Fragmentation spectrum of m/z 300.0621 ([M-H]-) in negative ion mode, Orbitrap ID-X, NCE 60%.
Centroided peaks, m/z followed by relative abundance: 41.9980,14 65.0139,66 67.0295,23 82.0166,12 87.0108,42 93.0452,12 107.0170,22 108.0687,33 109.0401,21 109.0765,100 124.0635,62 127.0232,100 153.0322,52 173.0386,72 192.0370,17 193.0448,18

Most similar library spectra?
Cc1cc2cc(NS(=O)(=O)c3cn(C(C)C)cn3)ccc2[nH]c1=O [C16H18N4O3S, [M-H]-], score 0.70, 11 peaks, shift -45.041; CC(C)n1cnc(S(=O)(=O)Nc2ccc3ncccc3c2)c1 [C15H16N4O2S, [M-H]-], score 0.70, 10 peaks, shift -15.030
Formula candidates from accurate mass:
C12H13F2N3O2S (-0.9 ppm), C10H7F4N7 (-1.8 ppm), C7H17ClN5O4P (-4.3 ppm), C15H15N3S2 (-4.5 ppm); 21 CHNOPSFCl formulas within 5 ppm
Formula:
C12H13F2N3O2S
Fragment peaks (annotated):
173.0386 C6H9N2O2S-, 109.0765 C6H9N2-, 65.0139 C3HN2-
Translate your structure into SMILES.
CC(C)n1cnc(S(=O)(=O)Nc2ccc(F)c(F)c2)c1
